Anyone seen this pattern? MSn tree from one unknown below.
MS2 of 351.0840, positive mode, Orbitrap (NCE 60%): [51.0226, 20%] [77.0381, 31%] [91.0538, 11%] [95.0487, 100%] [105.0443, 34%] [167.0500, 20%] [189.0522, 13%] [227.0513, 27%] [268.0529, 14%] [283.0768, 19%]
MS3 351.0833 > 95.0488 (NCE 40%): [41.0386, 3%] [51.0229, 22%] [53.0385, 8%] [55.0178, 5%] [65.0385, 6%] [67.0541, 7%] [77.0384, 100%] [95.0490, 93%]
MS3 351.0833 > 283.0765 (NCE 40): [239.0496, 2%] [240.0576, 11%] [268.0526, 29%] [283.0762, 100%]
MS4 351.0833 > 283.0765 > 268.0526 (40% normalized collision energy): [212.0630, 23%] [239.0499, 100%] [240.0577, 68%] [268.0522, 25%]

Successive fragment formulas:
C18H14F3O4+ -(C12H7F3O3)-> C6H7O+
C18H14F3O4+ -(CH2F2O)-> C17H12FO3+ -(CH3)-> C16H9FO3+
1. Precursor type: [M+H]+
2. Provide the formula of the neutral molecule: C18H13F3O4
3. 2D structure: COc1cc(C)c2c(=O)c(Oc3ccccc3)c(C(F)(F)F)oc2c1
